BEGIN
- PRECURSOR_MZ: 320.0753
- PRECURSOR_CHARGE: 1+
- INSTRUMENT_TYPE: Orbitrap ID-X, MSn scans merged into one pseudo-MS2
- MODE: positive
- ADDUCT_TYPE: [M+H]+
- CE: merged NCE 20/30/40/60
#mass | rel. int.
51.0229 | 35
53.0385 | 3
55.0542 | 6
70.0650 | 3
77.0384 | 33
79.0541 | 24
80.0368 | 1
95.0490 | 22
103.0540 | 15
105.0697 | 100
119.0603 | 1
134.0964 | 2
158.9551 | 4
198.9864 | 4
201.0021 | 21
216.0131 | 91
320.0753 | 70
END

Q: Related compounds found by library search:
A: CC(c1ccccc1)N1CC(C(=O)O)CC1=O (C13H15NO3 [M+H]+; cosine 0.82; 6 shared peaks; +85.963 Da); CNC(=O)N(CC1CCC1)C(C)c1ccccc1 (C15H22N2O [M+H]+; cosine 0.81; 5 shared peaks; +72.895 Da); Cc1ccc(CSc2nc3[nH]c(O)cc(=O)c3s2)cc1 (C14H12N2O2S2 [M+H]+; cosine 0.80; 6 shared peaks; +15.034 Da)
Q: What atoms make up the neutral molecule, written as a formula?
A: C15H18BrN3
Q: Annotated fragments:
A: 216.0131 C7H11BrN3+, 105.0697 C8H9+, 51.0229 C4H3+
Q: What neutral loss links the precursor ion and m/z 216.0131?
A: C8H8
Q: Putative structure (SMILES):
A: CC(c1ccccc1)N1CC(Cn2cc(Br)cn2)C1
